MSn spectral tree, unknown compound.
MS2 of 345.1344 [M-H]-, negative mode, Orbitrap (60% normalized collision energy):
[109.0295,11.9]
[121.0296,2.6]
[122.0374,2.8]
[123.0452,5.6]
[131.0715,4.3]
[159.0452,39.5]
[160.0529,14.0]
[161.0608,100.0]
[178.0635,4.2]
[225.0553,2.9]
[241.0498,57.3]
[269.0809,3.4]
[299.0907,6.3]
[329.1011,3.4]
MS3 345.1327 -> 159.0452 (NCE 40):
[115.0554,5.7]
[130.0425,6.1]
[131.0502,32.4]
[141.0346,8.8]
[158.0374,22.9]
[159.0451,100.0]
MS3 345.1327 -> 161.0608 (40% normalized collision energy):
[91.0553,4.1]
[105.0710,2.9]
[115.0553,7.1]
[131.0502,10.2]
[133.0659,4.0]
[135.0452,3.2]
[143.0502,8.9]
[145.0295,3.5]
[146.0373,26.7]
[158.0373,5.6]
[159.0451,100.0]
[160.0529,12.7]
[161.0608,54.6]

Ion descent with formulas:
C19H21O6- -(C9H14O4)-> C10H7O2-
C19H21O6- -(C9H12O4)-> C10H9O2-
{"formula": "C19H22O6", "class": "Furanoid lignans / Tetrahydrofuran lignans", "smiles": "COc1cc(CC2COC(c3ccc(O)c(O)c3)C2CO)ccc1O", "name": "Taxiresinol", "main_genus": "Taxus"}
